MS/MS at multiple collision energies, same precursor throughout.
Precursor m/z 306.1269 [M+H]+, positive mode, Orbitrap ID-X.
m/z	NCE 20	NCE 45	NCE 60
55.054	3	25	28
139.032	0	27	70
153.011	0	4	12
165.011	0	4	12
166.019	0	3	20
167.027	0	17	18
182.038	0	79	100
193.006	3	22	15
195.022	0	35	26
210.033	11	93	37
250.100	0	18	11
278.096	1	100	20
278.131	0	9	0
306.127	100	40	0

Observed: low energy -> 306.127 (C15H20N3O2S+) base peak; high energy -> 182.038 (C7H8N3OS+) base peak.
Empirical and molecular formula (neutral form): C15H19N3O2S. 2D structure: CCC1(CNC(=O)c2cnc3c(c2)NC(=O)CS3)CCC1.
